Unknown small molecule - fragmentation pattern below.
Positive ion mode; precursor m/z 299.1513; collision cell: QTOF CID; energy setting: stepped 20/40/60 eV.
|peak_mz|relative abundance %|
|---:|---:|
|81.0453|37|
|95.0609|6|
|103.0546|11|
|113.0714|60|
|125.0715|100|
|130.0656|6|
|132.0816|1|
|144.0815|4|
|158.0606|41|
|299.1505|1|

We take [M+H]+, so the intact neutral weighs 299.1513 - 1.0073 = 298.1440 Da.
Formula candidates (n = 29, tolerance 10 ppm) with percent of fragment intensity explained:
C13H19FN4O3 -0.3 ppm, 85%
C14H23N2O3P -2.0 ppm, 85%
C16H18N4O2 +3.5 ppm, 100%
C13H22N4O2S -7.8 ppm, 85%
C9H15FN10O +8.7 ppm, 100%
Candidate C16H18N4O2 preferred (+3.5 ppm, RDBE 10); candidates such as C9H15FN10O achieve the same coverage only with more heteroatom kinds.
Reading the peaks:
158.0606 C10H8NO+, loss of C6H11N3O
130.0656 C9H8N+, loss of C7H11N3O2
125.0715 C6H9N2O+, loss of C10H10N2O
113.0714 C5H9N2O+, loss of C11H10N2O
95.0609 C5H7N2+, loss of C11H12N2O2
81.0453 C4H5N2+, loss of C12H14N2O2
With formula C16H18N4O2, the structure that explains the spectrum is Cc1ccc2cc(C(=O)NCc3cnn(CCO)c3)[nH]c2c1.
